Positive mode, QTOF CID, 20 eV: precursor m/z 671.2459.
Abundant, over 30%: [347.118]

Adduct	[2M+Na]+
Formula	C16H18F2N2O3
